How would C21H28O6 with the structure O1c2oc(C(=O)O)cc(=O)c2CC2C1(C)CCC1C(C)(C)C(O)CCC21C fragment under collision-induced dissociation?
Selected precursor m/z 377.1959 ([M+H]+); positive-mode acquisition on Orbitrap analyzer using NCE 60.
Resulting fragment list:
ProductMz  RelativeIntensity
55.0177  33
55.0541  13
67.0540  14
68.9969  32
69.0697  14
79.0541  13
81.0696  20
93.0697  41
95.0853  48
99.0074  28
105.0696  17
107.0853  43
109.1009  17
115.0024  16
119.0854  20
121.1010  35
135.1168  16
141.0181  37
169.0132  100
175.1483  45
